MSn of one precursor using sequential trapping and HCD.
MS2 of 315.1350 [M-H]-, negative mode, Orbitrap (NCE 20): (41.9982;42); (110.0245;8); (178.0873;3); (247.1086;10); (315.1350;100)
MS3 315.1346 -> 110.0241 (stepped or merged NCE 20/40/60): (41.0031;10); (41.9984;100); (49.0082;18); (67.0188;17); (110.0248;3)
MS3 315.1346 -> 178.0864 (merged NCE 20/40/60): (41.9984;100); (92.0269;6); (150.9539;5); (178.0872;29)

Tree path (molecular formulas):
C17H19N2O4- -(C12H15NO2)-> C5H4NO2-
C17H19N2O4- -(C7H7NO2)-> C10H12NO2-
1. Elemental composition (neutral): C17H20N2O4
2. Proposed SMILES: CCCOc1cccc(C(=O)NCCNC(=O)c2ccco2)c1
